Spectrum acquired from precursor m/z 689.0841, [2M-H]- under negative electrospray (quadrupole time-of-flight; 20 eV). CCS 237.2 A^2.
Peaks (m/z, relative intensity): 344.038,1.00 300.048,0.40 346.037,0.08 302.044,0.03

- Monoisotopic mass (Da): 345.0453
- What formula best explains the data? C12H15N3O5S2
- Proposed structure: COCCn1ccc(NS(=O)(=O)c2cc(C)c(C(=O)O)s2)n1
- Known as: 5-{[1-(2-methoxyethyl)-1H-pyrazol-3-yl]sulfamoyl}-3-methylthiophene-2-carboxylic acid
